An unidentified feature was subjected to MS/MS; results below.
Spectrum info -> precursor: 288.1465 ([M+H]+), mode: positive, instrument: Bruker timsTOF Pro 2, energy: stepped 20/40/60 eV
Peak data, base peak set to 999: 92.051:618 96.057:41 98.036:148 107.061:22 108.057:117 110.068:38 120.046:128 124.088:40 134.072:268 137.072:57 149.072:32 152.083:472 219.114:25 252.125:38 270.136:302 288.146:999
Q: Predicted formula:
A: C14H17N5O2
Q: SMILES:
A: c1cnc(C(=O)NCC2CCC(c3ncn[nH]3)O2)c(C)c1
